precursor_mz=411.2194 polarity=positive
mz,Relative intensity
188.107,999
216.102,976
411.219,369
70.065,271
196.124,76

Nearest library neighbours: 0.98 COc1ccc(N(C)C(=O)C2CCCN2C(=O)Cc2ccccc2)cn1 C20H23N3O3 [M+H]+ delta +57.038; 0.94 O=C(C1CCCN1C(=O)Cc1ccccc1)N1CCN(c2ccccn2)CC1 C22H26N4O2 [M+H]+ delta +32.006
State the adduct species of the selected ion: [M+H]+
Neutral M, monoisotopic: 410.2118
Which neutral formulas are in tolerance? C23H27FN4O2 (+0.8 ppm), C15H31F5N4OS (-4.3 ppm), C23H36ClO2P (-4.9 ppm); 44 CHNOPSFCl formulas within 5 ppm
What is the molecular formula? C23H27FN4O2
Major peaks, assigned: 216.102 C13H14NO2+, 196.124 C10H15FN3+, 188.107 C12H14NO+, 70.065 C4H8N+
Translate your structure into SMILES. O=C(C1CCCN1C(=O)Cc1ccccc1)N1CCCN(c2ncccc2F)CC1
Instrument: Orbitrap ID-X
Collision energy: 20% (normalized)
